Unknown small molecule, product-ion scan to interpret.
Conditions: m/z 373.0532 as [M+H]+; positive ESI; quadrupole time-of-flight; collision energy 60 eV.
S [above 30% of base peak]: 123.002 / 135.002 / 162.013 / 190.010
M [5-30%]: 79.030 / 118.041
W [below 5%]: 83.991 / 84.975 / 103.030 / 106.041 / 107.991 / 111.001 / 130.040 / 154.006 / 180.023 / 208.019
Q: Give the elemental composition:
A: C17H13ClN4O2S
Q: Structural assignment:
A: CC1CN(C(=O)c2csc(-c3cnccn3)n2)c2cc(Cl)ccc2O1
